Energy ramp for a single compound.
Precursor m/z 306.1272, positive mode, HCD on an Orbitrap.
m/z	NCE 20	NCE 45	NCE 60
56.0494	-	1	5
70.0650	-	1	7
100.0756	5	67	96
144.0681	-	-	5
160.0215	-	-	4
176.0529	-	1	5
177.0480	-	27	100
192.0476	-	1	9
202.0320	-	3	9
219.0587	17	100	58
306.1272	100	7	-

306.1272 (C15H20N3O2S+) dominates at low energy and 177.0480 (C9H9N2S+) at high energy.
Adduct	[M+H]+
Fragments	219.0587 C11H11N2OS+, 177.0480 C9H9N2S+, 100.0756 C5H10NO+
Formula	C15H19N3O2S
Smiles	O=c1[nH]c(CN2CCOCC2)nc2sc3c(c12)CCCC3
